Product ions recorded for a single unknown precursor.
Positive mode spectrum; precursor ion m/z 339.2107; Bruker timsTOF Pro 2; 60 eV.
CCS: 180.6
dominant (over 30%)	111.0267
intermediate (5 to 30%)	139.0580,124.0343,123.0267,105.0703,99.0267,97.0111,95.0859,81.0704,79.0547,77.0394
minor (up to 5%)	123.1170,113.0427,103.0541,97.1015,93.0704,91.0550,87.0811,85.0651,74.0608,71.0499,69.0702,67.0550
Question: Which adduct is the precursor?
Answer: [M+H]+
Question: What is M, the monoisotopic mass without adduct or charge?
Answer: 338.2028
Question: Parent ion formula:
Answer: C18H31N2O2S+
Question: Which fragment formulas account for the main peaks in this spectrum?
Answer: 139.0580 C8H11S+; 124.0343 C7H8S+; 111.0267 C6H7S+; 105.0703 C8H9+; 97.0111 C5H5S+; 95.0859 C7H11+; 81.0704 C6H9+; 79.0547 C6H7+
Question: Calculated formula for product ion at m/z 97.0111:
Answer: C5H5S+
Question: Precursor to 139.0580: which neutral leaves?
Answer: C10H20N2O2
Question: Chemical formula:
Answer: C18H30N2O2S
Question: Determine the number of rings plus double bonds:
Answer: 5
Question: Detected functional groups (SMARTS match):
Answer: urea; thiophene
Question: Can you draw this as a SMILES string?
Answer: Cc1ccc(CC(C)NC(=O)NC2CCOC(C(C)(C)C)C2)s1
